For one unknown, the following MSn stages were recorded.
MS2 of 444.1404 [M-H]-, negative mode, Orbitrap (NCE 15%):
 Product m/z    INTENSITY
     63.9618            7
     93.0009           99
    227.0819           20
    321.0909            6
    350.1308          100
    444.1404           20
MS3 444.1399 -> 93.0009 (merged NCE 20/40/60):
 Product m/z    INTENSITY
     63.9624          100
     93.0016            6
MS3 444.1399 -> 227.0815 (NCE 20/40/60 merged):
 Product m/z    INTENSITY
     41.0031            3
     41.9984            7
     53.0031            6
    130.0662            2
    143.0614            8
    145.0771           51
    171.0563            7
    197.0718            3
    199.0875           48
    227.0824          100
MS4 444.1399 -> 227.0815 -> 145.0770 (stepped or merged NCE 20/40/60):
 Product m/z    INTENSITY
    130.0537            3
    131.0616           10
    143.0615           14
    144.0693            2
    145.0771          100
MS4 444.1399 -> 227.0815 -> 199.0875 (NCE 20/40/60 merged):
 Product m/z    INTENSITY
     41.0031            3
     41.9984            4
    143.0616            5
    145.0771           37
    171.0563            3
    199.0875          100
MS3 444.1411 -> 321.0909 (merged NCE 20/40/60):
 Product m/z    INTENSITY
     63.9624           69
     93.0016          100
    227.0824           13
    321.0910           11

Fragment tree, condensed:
C22H23FN3O4S- -(C20H18FN3O2)-> C2H5O2S-
C22H23FN3O4S- -(C9H12FNO2S)-> C13H11N2O2- -(C4H2O2)-> C9H9N2-
C22H23FN3O4S- -(C9H12FNO2S)-> C13H11N2O2- -(CO)-> C12H11N2O-
C22H23FN3O4S- -(C7H6FN)-> C15H17N2O4S-
Question: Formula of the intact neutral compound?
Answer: C22H24FN3O4S
Question: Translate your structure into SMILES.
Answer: CCS(=O)(=O)N1CCCc2cc(NC(=O)C3CC(=O)N(c4ccc(F)cc4)C3)ccc21
